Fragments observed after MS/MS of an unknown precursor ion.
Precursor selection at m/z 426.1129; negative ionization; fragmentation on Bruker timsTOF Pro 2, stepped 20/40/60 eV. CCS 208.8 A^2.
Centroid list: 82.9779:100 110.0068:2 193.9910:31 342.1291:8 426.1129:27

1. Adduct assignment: [M-H]-
2. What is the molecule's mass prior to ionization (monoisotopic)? 427.1200
3. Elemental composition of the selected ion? C19H22F2N3O2S2-
4. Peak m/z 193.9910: C6H6F2NS2-
5. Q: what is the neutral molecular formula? C19H23F2N3O2S2
6. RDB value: 9
7. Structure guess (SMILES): Cc1nc(SC(F)F)sc1CC(=O)NC(CN1CCOCC1)c1ccccc1
